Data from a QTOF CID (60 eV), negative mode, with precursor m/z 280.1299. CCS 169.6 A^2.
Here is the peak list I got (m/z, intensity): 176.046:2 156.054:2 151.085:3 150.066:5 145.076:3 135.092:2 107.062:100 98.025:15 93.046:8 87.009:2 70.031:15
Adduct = [M-H]-
Fragments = 150.066 C7H8N3O-; 98.025 C4H4NO2-; 93.046 C5H5N2-; 70.031 C3H4NO-
Formula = C13H19N3O4
Groups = carboxylic acid; amide; alcohol; pyrimidine
Smiles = Cc1ncc(C(=O)NCC(C)(O)C(=O)O)c(C(C)C)n1
Name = 2-hydroxy-2-methyl-3-{[2-methyl-4-(propan-2-yl)pyrimidin-5-yl]formamido}propanoic acid
